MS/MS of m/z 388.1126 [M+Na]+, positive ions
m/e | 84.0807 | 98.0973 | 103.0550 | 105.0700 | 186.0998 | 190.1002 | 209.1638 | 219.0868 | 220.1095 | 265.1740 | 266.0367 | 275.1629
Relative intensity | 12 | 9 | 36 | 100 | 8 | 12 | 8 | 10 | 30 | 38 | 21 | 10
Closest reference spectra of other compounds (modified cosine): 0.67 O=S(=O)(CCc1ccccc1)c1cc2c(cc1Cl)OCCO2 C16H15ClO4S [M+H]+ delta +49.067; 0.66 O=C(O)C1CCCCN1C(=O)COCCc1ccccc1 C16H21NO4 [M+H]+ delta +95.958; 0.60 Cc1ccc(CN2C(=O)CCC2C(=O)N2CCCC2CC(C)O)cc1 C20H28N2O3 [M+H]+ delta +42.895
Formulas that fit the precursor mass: C17H23N3O2S2 (+0.6 ppm), C17H20F5NS (-0.8 ppm), C10H20FN9OS2 (+4.8 ppm), C14H25Cl2N5S (+7.1 ppm); 98 CHNOPSFCl formulas within 10 ppm
Give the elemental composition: C17H23N3O2S2
The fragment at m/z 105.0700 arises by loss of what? C9H14N3NaO2S2
SMILES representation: Cc1ccccc1CS(=O)(=O)Nc1nnc(CC2CCCCC2)s1
Instrument: Bruker timsTOF Pro 2
CE: 40 eV
Collision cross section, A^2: 200.0
